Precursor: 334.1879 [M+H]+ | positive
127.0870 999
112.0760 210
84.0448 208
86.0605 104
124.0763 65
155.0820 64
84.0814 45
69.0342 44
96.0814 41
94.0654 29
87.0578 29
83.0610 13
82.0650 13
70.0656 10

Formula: C16H23N5O3
Groups: imide; tertiary amine; urea; pyrrolidine
Smiles: CC1(C)NC(=O)N(CCN2CCC(c3nc(C4CC4)no3)C2)C1=O
Instrument: Bruker timsTOF Pro 2
Collision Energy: 60 eV
Ccs: 186.0
